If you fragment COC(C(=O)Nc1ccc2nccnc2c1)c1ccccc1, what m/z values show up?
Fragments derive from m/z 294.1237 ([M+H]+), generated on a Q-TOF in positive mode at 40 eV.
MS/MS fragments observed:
77.0392 4 C6H5+
91.0548 5 C7H7+
121.0651 23 C8H9O+
129.0451 7 C8H5N2+
156.0560 8 C9H6N3+
232.0871 8 C15H10N3+
233.0945 5
234.1029 100 C15H12N3+
Ion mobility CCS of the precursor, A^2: 175.2
